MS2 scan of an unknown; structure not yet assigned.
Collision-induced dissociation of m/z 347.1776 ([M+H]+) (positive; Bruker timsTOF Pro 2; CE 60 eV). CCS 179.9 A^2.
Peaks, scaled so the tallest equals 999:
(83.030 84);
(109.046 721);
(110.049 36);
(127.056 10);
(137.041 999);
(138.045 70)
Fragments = 137.041 C8H6FO+, 109.046 C7H6F+
Formula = C19H23FN2O3
Rdbe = 9
Smiles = Cc1cc(C(=O)N2C(C(=O)N3CCCC3)CC3OCCC32)ccc1F
